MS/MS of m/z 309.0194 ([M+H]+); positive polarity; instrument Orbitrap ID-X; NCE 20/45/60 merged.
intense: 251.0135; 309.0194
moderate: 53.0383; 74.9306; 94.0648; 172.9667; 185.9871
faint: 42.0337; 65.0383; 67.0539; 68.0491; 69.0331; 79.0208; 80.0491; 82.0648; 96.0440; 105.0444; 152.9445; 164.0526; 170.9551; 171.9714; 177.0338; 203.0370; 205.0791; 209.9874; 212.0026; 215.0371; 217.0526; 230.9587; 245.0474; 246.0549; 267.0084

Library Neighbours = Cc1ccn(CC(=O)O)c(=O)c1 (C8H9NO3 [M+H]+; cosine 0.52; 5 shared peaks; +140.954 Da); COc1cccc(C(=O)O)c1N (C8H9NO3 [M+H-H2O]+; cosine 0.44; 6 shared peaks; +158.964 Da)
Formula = C14H10Cl2N2O2
Smiles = Cc1cc(=O)oc2c1c(C)nn2-c1cc(Cl)ccc1Cl
